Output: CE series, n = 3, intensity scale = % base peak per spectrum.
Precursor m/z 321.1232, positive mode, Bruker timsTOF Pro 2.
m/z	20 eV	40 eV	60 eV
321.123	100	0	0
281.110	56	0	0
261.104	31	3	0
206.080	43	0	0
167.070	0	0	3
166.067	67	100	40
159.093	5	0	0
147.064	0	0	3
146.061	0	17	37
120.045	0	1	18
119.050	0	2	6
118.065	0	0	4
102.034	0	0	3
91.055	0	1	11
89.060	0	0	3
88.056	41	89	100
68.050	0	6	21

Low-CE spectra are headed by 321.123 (C14H17F4N2O2+); high-CE spectra are headed by 88.056 (C4H7FN+).
Precursor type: [M+H]+
Best-fit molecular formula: C14H16F4N2O2
Compound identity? (2R,4S)-4-fluoro-N-{2-[2-(trifluoromethyl)phenoxy]ethyl}pyrrolidine-2-carboxamide
Deduced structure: O=C(NCCOc1ccccc1C(F)(F)F)C1CC(F)CN1
